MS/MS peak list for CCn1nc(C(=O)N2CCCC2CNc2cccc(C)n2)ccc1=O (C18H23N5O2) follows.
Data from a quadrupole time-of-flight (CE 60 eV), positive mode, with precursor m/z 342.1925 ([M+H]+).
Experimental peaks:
67.0182 8 C4H3O+
84.0811 10 C5H10N+
92.0496 17 C6H6N+
95.0130 100
109.0766 6 C6H9N2+
121.0763 10 C7H9N2+
123.0193 14 C5H3N2O2+
133.0764 6 C8H9N2+
147.0925 8 C9H11N2+
151.0507 72 C7H7N2O2+
206.0921 8 C10H12N3O2+
234.1242 9 C12H16N3O2+
CCS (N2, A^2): 185.3
